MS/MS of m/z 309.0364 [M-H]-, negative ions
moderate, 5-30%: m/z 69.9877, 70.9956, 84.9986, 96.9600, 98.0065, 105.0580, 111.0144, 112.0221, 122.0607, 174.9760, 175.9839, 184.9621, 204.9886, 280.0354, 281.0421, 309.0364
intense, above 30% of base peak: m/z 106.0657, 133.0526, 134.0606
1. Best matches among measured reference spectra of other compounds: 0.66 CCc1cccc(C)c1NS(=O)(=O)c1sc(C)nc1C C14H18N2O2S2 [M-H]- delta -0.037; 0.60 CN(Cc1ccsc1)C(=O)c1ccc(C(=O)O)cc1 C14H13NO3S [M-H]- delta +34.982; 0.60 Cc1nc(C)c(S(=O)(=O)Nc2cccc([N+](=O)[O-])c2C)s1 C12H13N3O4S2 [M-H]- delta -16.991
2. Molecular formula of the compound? C13H14N2O3S2
3. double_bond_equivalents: 8
4. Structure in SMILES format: Cc1nc(C)c(S(=O)(=O)Nc2ccc3c(c2)COC3)s1
5. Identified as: N-(1,3-dihydro-2-benzofuran-5-yl)-2,4-dimethyl-1,3-thiazole-5-sulfonamide
6. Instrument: Orbitrap ID-X
7. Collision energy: NCE 45
